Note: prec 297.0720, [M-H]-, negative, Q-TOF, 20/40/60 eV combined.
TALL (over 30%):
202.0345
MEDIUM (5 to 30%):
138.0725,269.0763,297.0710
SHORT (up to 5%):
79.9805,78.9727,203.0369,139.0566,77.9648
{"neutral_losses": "CO (carbon monoxide) to 269.0763", "formula": "C13H15FN2O3S", "smiles": "Cc1cc(S(=O)(=O)NCCc2cnoc2)cc(C)c1F", "name": "4-fluoro-3,5-dimethyl-N-[2-(1,2-oxazol-4-yl)ethyl]benzene-1-sulfonamide"}
